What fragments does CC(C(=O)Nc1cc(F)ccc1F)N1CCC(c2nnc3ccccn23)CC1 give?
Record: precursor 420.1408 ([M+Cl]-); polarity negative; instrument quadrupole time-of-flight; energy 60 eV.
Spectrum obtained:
<mz>136.020 150.036 158.072 128.032 91.030 125.027 191.063 88.019 164.051 132.058 146.072 160.086 162.037 130.065 125.030 126.035</mz>
<intensity>100 26 14 14 12 12 10 9 7 6 4 4 4 3 3 2</intensity>
<assignment>"C7H3FNO-" "C8H5FNO-" "C9H8N3-" "C6H4F2N-" "" "" "C10H8FN2O-" "C6H2N-" "" "" "C8H8N3-" "" "" "" "" ""</assignment>
CCS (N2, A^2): 197.8
